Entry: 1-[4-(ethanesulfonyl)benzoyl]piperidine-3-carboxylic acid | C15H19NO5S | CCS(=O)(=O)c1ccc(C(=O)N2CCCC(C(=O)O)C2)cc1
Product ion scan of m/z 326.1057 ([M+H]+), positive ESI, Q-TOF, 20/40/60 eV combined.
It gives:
LARGE, above 30% of base peak: [121.0288 [C7H5O2+],197.0274 [C9H9O3S+],308.0957 [C15H18NO4S+],326.1066 [C15H20NO5S+]]
MEDIUM, 5-30%: [93.0340 [C6H5O+],280.1009 [C14H18NO3S+]]
SMALL, below 5%: [84.0812 [C5H10N+],92.0263 [C6H4O+],104.0260 [C7H4O+],112.0762 [C6H10NO+],168.9960 [C7H5O3S+]]
